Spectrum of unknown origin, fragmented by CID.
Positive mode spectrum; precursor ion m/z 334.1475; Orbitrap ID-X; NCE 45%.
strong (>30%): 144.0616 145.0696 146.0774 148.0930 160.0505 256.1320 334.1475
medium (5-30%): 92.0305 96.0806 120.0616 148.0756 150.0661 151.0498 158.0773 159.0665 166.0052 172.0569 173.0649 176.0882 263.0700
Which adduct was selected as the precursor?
[M+H]+
Mass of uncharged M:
333.1401
Composition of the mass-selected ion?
C16H18F2N5O+
Annotate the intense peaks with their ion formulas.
256.1320 C14H16N4O+, 159.0665 C8H7N4+, 148.0930 C7H12F2N+, 146.0774 C7H10F2N+, 96.0806 C6H10N+
Q: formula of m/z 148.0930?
C7H12F2N+
Interpret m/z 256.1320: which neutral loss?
C2H2F2N
Assigned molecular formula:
C16H17F2N5O
Compute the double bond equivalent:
10
Substructure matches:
tertiary amine, pyridine, piperidine, imidazole
Structure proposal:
c1ncc2cc(-c3noc(C4CCN(CC(F)F)CC4)n3)ccn12
